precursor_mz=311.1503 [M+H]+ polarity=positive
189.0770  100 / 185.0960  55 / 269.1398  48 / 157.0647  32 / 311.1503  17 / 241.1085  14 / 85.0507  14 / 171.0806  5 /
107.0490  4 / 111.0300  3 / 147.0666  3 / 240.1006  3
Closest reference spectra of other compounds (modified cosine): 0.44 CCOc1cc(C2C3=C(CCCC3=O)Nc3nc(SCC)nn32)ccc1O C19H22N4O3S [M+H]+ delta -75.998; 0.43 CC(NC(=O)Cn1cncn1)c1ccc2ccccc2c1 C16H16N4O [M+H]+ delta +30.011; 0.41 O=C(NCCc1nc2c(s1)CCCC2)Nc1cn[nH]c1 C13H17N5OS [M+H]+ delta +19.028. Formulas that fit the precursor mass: C17H18N4O2 (+0.2 ppm), C14H27FO2S2 (-2.0 ppm), C10H18N10S (-2.1 ppm), C12H19ClN8 (+2.9 ppm), C16H22O6 (+4.5 ppm); 16 CHNOPSFCl formulas within 5 ppm. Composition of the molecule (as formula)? C17H18N4O2. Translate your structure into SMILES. CCOc1ccc(C2C3=C(CCCC3=O)Nc3ncnn32)cc1. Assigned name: 9-(4-ethoxyphenyl)-5,6,7,9-tetrahydro[1,2,4]triazolo[5,1-b]quinazolin-8(4H)-one. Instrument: Orbitrap ID-X. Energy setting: NCE 45%.
